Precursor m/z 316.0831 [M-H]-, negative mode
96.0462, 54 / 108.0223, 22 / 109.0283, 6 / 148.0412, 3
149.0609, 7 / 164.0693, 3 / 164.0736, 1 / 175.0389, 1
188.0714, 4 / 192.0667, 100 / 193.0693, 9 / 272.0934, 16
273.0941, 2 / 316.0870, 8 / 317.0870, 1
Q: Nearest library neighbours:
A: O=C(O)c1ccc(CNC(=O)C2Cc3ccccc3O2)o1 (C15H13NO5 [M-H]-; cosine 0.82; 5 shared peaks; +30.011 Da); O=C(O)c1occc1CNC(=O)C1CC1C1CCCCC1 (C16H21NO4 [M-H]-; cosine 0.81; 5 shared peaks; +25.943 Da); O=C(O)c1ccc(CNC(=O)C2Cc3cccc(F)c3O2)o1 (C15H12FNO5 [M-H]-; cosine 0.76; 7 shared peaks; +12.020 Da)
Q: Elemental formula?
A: C16H15NO6
Q: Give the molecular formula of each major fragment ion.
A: 272.0934 C15H14NO4-, 192.0667 C10H10NO3-, 188.0714 C11H10NO2-, 149.0609 C9H9O2-, 108.0223 C6H4O2-, 96.0462 C5H6NO-
Q: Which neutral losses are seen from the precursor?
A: CO2 (carbon dioxide) to 272.0934
Q: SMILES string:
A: CC1Oc2ccccc2OC1C(=O)NCc1ccc(C(=O)O)o1
Q: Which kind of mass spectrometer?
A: Bruker timsTOF Pro 2
Q: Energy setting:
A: 20 eV
Q: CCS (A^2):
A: 176.9
